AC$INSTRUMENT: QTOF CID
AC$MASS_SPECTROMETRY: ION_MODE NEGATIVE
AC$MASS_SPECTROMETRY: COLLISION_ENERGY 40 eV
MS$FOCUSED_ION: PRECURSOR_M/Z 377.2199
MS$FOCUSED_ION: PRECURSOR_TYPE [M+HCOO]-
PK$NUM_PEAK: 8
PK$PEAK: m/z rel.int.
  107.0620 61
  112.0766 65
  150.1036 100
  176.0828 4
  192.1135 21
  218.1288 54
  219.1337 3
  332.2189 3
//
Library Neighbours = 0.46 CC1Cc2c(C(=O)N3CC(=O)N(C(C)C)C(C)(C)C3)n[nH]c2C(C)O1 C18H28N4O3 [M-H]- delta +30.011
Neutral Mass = 332.2212
Candidate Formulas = C18H28N4O2 (+1.4 ppm), C15H29FN4O3 (-2.0 ppm), C16H27F3N4 (+8.8 ppm), C13H26F2N8 (-9.5 ppm); 15 CHNOPSFCl formulas within 10 ppm
Formula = C18H28N4O2
Smiles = N(CCNc1cccc(C)n1)C(=O)CC(C)NC(=O)C1CCCC1
